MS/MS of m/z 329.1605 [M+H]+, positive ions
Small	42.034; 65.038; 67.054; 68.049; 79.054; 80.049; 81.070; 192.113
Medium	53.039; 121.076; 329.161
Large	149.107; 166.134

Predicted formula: C17H20N4O3. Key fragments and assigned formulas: 166.134 C9H16N3+; 149.107 C9H13N2+; 121.076 C7H9N2+. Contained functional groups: urea; benzene ring; pyrazole. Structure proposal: Cn1nc(CNC(=O)Nc2ccc3c(c2)OCO3)c2c1CCCC2. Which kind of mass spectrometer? Orbitrap ID-X, MSn scans merged into one pseudo-MS2. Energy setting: stepped or merged NCE 15/20/30/40/60.
